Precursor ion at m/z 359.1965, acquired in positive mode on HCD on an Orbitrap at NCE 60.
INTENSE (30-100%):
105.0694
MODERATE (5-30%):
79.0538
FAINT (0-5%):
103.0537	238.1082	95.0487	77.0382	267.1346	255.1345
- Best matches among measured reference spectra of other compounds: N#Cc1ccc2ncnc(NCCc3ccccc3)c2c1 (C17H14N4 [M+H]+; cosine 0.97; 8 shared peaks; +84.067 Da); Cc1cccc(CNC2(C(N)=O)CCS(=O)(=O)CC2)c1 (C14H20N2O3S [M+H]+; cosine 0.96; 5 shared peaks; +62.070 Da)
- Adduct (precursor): [M+H]+
- Which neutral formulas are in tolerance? C18H28F2N2OS (+0.5 ppm), C17H30ClF3O2 (+1.6 ppm), C14H27N6O3P (+2.8 ppm), C21H22N6 (-3.8 ppm); 28 CHNOPSFCl formulas within 5 ppm
- Determine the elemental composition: C21H22N6
- Peak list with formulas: 105.0694 C8H9+; 103.0537 C8H7+; 79.0538 C6H7+
- What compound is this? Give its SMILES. Cn1ncc2c(Nc3ccc(C)cc3)nc(NCc3ccc(C)cc3)nc21
- What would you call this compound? 1-methyl-N~6~-(4-methylbenzyl)-N~4~-(4-methylphenyl)-1H-pyrazolo(3,4-d)pyrimidine-4,6-diamine
